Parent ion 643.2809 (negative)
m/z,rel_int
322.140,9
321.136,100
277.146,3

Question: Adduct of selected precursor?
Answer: [2M-H]-
Question: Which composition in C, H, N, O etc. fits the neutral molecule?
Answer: C18H18N4O2
Question: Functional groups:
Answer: carboxylic acid; benzene ring; pyridine
Question: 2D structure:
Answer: CC(C)(C)n1cc(C=Cc2cc(C(=O)O)c3ccccc3n2)nn1
Question: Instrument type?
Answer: Bruker timsTOF Pro 2
Question: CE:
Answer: 20 eV
Question: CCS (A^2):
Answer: 259.8
